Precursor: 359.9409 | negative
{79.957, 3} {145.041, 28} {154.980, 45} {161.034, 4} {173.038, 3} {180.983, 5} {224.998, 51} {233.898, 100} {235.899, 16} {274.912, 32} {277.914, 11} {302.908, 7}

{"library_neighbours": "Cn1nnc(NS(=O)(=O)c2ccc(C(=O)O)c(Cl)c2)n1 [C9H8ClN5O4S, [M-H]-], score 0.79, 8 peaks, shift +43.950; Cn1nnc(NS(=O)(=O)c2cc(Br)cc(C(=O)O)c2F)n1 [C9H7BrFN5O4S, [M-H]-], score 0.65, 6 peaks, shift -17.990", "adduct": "[M-H]-", "formula": "C9H8BrN5O4S", "precursor_ion": "C9H7BrN5O4S-", "groups": "carboxylic acid, sulfonamide, benzene ring, aryl bromide", "smiles": "Cn1nnc(NS(=O)(=O)c2ccc(Br)c(C(=O)O)c2)n1", "instrument": "Bruker timsTOF Pro 2", "collision_energy": "40 eV", "ccs": "228.6"}
